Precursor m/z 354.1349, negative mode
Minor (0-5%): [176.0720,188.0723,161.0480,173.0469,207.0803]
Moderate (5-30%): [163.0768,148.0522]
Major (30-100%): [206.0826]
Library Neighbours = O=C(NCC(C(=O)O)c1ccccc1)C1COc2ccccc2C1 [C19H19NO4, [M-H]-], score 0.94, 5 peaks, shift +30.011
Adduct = [M-H]-
Formula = C20H21NO5
Smiles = O(C)c1ccc2c(c1)CC(C(=O)NCC(C(=O)O)c1ccccc1)CO2
Instrument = Bruker timsTOF Pro 2
Collision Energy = 20 eV
Ccs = 198.1
